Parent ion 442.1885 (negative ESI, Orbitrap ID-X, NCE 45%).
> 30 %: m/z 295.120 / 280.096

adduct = [M-H]-
neutral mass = 443.1957
formula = C25H25N5O3
fragments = 295.120 C16H15N4O2-
smiles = COc1ccc(-c2cc3nc4c(c(=O)n3[nH]2)CCN(C(=O)Nc2ccc(C)cc2C)C4)cc1
